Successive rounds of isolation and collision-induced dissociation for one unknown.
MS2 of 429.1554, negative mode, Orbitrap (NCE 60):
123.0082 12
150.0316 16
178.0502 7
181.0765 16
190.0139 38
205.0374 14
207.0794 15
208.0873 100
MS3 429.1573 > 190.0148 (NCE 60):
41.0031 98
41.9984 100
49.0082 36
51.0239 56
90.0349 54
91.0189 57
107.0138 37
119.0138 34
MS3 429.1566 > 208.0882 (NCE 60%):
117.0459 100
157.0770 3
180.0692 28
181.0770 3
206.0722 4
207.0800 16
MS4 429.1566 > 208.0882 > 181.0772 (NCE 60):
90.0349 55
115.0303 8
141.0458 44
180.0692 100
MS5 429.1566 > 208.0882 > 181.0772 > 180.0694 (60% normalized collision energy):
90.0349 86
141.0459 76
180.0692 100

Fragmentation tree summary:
C24H21N4O4- -(C11H11NO4)-> C13H10N3- -(CHN)-> C12H9N2- -(H)-> C12H8N2-
{"adduct": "[M-H]-", "formula": "C24H22N4O4", "smiles": "COc1ccc(C(=O)NCC(=O)Nc2ccc(-n3cnc4ccccc43)cc2)cc1OC"}
